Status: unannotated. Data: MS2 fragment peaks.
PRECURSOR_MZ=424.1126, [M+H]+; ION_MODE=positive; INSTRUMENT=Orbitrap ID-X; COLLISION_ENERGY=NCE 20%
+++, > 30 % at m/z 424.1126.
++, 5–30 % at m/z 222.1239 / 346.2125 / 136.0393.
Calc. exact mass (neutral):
423.1053
What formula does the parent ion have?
C22H19FN3O3S+
Candidate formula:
C22H18FN3O3S
Functional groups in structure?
amide, sulfone, benzene ring, imidazole, aryl fluoride
Q: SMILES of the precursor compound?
Cc1ccc(S(C)(=O)=O)cc1C(=O)Nc1ccc(-c2nc3c(F)cccc3[nH]2)cc1
